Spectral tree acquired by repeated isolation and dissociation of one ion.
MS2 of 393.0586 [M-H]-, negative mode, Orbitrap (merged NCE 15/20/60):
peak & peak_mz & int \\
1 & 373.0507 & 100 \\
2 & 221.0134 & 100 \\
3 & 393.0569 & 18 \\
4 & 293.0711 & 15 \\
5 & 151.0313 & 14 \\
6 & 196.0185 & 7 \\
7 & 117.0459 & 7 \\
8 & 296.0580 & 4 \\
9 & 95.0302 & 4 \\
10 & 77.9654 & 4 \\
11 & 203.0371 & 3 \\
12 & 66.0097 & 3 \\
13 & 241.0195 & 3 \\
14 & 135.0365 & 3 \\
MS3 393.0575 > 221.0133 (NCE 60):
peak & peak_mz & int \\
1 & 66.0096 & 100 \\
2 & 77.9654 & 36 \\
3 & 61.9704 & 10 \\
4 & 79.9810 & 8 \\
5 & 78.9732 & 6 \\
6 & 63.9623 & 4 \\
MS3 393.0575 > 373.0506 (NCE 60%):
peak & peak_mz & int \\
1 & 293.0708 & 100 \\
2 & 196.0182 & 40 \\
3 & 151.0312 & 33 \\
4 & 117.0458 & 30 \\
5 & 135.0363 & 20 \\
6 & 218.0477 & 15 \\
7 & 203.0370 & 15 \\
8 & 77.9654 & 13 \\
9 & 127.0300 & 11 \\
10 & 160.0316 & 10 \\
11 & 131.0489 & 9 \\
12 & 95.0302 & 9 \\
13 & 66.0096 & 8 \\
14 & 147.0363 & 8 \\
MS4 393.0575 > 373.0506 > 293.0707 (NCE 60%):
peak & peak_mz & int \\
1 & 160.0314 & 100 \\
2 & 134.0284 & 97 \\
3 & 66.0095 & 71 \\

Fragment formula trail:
C15H11F2N6O3S- -(C7H6F2N2O)-> C8H5N4O2S-
C15H11F2N6O3S- -(FH)-> C15H10FN6O3S- -(H2NO2S)-> C15H8FN5O-
- What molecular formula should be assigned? C15H12F2N6O3S
- Structural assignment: Nc1nc(Nc2ccc(S(N)(=O)=O)cc2)nn1C(=O)c1c(F)cccc1F
